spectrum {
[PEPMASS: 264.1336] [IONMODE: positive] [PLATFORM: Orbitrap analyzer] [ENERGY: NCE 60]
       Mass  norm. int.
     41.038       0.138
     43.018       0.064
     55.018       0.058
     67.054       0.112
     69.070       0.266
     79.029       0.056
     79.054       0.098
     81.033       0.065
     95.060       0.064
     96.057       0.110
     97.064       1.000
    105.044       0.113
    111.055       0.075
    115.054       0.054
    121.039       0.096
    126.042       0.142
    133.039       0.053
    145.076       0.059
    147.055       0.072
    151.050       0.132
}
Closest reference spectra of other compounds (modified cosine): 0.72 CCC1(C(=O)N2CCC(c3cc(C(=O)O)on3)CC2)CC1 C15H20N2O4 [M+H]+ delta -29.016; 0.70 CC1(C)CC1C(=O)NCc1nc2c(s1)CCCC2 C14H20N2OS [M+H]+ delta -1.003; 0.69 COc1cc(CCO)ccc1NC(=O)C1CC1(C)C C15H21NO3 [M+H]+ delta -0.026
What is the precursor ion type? [M+H]+
Neutral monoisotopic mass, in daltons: 263.1270
Composition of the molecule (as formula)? C13H17N3O3
Structure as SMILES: COc1ncc(NC(=O)C2CC2(C)C)cc1C(N)=O
